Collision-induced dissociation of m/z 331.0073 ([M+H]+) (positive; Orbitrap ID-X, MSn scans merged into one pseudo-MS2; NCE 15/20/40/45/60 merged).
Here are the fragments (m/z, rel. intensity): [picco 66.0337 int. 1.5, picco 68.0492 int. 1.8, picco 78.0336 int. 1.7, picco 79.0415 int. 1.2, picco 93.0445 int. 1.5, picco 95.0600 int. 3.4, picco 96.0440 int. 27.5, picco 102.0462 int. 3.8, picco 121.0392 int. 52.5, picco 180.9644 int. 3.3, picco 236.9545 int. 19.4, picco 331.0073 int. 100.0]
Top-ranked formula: C15H11BrN2O2
functional_groups: amide; benzene ring; pyridine; furan; aryl bromide
Deduced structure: Cc1c(C(=O)Nc2cccnc2)oc2ccc(Br)cc12
